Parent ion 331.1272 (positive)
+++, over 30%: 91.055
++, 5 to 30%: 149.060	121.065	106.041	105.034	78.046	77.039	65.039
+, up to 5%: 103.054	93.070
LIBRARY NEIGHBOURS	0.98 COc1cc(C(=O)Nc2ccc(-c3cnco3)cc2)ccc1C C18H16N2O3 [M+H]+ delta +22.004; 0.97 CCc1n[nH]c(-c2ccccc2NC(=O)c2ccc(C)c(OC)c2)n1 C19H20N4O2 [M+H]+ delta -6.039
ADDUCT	[M+H]+
NEUTRAL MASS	330.1191
CANDIDATE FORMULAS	C15H17F3N2O3 (+2.4 ppm), C13H22N4O2S2 (+4.6 ppm), C9H18F3N6O2P (+5.5 ppm); 67 CHNOPSFCl formulas within 10 ppm
FORMULA	C15H17F3N2O3
SMILES	COc1cc(C(=O)N2CC(C(N)=O)C(C(F)(F)F)C2)ccc1C
INSTRUMENT	Bruker timsTOF Pro 2
COLLISION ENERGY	60 eV
CCS	171.0
